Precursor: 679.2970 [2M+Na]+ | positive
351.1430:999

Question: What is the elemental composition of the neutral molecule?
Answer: C17H20N4O3
Question: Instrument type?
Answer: Bruker timsTOF Pro 2
Question: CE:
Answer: 40 eV
Question: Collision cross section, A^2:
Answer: 250.6
